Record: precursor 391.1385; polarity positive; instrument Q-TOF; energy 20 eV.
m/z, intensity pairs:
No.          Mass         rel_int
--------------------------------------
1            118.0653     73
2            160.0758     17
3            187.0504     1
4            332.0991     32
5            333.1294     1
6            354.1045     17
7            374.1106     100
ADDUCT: [M+NH4]+
FORMULA: C19H14F3N3O2
FRAGMENTS: 374.1106 C19H15F3N3O2+, 354.1045 C19H14F2N3O2+, 332.0991 C17H13F3N3O+, 160.0758 C10H10NO+, 118.0653 C8H8N+
NEUTRAL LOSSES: H3N (ammonia from the adduct) to 374.1106
SMILES: N1(C(C)=O)c2ccccc2CC1c1nc(C(F)(F)c2ccc(F)cc2)no1
